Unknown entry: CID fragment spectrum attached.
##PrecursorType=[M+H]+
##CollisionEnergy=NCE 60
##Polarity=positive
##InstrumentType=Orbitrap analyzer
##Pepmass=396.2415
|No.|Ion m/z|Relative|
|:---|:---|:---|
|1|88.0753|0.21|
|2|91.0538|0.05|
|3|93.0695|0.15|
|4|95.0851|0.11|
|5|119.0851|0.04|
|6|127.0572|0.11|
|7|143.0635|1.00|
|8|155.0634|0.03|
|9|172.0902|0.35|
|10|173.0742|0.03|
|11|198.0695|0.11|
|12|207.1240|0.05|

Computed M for [M+H]+: 396.2415 - 1.0073 = 395.2342
How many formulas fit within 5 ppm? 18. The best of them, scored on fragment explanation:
C14H34ClN9S -1.1 ppm, 86%
C17H32F3N5S +3.0 ppm, 82%
C19H33N5O2S -3.2 ppm, 93%
Second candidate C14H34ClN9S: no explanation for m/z 88.0753. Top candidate C19H33N5O2S: C4H10NO+.
The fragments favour C19H33N5O2S (-3.2 ppm; RDBE 6).
Subformula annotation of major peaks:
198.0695 C8H12N3OS+, loss of C11H22N2O
172.0902 C7H14N3S+, loss of C12H20N2O2
143.0635 C6H11N2S+, loss of C13H23N3O2
119.0851 C9H11+, loss of C10H23N5O2S
95.0851 C7H11+, loss of C12H23N5O2S
93.0695 C7H9+, loss of C12H25N5O2S
91.0538 C7H7+, loss of C12H27N5O2S
88.0753 C4H10NO+, loss of C15H24N4OS
Substructure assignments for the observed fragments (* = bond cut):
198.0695 *C(=O)NCc1nnc(C(C)(C)C)s1
172.0902 *NCc1nnc(C(C)(C)C)s1
143.0635 *c1nnc(C(C)(C)C)s1
95.0851 *CC1(*)CCCCC1
The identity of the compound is C(C)(C)(C)c1nnc(CNC(=O)NCC2(N3CCOCC3)CCCCC2)s1, formula C19H33N5O2S.
